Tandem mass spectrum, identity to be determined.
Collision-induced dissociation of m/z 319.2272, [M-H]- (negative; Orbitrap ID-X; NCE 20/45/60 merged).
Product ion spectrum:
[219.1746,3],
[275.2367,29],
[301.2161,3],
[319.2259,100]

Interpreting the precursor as [M-H]- gives M = 319.2272 + 1.0073, i.e. 320.2345 Da.
Formula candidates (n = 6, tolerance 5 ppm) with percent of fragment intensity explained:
C14H33N4O2P +1.1 ppm, 100%
C20H32O3 -2.1 ppm, 100%
C13H29FN6O2 +2.7 ppm, 92%
Tie-break: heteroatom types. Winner C20H32O3 (-2.1 ppm, RDBE 5); runner-up C14H33N4O2P needs more element kinds.
Fragment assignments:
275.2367 C19H31O-, loss of carbon dioxide (CO2)
219.1746 C15H23O-, loss of C5H8O2
Bond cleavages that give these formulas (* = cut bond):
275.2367 *CC(C)CCC1=C(C)C(=O)CC2C(C)(C)CCCC12C
219.1746 *CC1=C(C)C(=O)CC2C(C)(C)CCCC12C
What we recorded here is 5-[(8aS)-2,5,5,8a-tetramethyl-3-oxo-4a,6,7,8-tetrahydro-4H-naphthalen-1-yl]-3-methylpentanoic acid, with formula C20H32O3 and SMILES CC1=C(CCC(C)CC(=O)O)C2(C)CCCC(C)(C)C2CC1=O.
State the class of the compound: Diterpenoids
